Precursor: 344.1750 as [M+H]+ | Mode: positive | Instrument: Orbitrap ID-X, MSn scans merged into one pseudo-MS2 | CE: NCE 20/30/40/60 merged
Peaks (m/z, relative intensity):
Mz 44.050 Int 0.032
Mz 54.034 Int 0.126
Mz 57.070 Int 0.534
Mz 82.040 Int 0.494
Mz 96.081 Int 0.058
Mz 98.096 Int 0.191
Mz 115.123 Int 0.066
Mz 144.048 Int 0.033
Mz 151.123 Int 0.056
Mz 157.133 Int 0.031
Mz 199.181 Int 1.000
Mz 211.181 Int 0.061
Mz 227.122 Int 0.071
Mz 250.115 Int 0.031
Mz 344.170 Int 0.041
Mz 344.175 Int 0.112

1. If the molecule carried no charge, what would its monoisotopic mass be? 343.1678
2. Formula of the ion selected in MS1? C14H26N5O3S+
3. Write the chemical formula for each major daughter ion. 199.181 C11H23N2O+, 151.123 C9H15N2+, 115.123 C6H15N2+, 98.096 C6H12N+, 96.081 C6H10N+, 82.040 C3H4N3+, 57.070 C4H9+, 54.034 C3H4N+
4. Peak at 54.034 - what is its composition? C3H4N+
5. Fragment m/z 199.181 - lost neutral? C3H3N3O2S
6. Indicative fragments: 57.070 = butyl cation
7. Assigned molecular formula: C14H25N5O3S
8. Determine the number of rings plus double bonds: 5
9. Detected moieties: amide, sulfonamide, piperidine
10. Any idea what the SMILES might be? C1CC(CNC(=O)C(C)(C)C)CN(S(=O)(=O)c2cnnn2C)C1
